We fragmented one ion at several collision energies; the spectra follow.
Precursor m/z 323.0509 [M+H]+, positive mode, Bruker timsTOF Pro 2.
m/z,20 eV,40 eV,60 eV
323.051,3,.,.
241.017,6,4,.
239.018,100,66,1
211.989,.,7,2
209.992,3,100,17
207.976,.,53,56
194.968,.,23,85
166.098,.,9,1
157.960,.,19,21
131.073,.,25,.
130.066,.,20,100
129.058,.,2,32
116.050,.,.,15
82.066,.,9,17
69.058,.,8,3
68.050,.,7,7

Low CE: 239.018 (C10H12BrN2+) most intense. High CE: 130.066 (C9H8N+) most intense.
Question: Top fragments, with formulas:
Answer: 239.018 C10H12BrN2+, 209.992 C9H9BrN+, 207.976 C9H7BrN+, 194.968 C8H6BrN+, 157.960 C5H5BrN+, 131.073 C9H9N+, 130.066 C9H8N+, 129.058 C9H7N+
Question: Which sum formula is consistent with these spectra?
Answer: C13H15BrN4O
Question: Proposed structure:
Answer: Cc1noc(CN2CCCC2c2cncc(Br)c2)n1
